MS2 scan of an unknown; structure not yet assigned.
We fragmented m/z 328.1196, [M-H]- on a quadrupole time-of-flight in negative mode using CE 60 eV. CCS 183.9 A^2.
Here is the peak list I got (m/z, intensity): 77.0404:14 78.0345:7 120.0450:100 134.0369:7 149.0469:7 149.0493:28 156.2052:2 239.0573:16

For [M-H]- the neutral molecule weighs 328.1196 + 1.0073 = 329.1269.
10 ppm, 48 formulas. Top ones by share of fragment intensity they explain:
C9H21F2N7S2 +0.3 ppm, 99%
C11H19N7O3S -0.4 ppm, 99%
C18H19NO5 +1.7 ppm, 99%
Tied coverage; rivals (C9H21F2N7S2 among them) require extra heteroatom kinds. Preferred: C18H19NO5, +1.7 ppm, RDBE 10.
Annotated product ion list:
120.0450 C7H6NO-, loss of C11H12O4
77.0404 C6H5-, loss of C12H13NO5
Compound: COc1ccc(C(CC(=O)O)NC(=O)c2ccccc2)cc1OC; Formula: C18H19NO5
